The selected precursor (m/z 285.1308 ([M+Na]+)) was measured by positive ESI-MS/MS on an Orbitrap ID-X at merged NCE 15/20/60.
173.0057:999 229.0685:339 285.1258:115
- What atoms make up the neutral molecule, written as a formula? C12H22O6
- Identify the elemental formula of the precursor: C12H22NaO6+
- What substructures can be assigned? ester, alcohol
- In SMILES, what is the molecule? CC(C)(C)OC(=O)C(O)C(O)C(=O)OC(C)(C)C
